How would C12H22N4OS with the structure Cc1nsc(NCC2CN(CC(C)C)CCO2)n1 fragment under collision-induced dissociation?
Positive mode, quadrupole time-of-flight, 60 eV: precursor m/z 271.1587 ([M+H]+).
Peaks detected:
Strong, > 30 %: m/z 71.990 / 74.006 / 86.005 / 87.001 [C2H3N2S+] / 98.061 [C5H8NO+] / 101.017 [C3H5N2S+] / 128.028 [C4H6N3S+]
Medium, 5–30 %: m/z 80.050 [C5H6N+] / 81.042 / 88.074 / 113.016 [C4H5N2S+] / 152.031 [C6H6N3S+] / 154.040 / 172.053
Ion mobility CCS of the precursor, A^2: 157.8
